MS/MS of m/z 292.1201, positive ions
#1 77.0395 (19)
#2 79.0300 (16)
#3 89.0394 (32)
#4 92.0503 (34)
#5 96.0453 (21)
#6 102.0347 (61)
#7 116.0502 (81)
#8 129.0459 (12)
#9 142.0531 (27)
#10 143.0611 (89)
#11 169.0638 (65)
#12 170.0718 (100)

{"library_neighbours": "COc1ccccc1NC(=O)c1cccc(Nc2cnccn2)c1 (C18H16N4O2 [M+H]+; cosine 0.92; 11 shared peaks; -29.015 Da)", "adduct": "[M+H]+", "neutral_mass": "291.1120", "formula": "C16H13N5O", "fragments": "170.0718 C10H8N3+, 102.0347 C7H4N+, 92.0503 C6H6N+", "diagnostic_ions": "77.0395 = phenyl", "groups": "amide, aniline nitrogen, benzene ring, pyridine", "smiles": "O=C(Nc1ccncc1)c1cccc(Nc2cnccn2)c1", "name": "3-[(pyrazin-2-yl)amino]-N-(pyridin-4-yl)benzamide", "instrument": "Bruker timsTOF Pro 2", "collision_energy": "60 eV", "ccs": "176.6"}
